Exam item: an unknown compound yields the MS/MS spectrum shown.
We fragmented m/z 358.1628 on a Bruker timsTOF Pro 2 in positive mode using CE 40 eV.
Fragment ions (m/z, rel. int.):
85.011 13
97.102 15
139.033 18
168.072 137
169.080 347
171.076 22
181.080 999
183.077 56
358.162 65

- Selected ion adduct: [M+H]+
- So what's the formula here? C16H27N3O2S2
- Proposed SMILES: O=S(=O)(CC1CCCCC1)NCCc1csc(N2CCCC2)n1
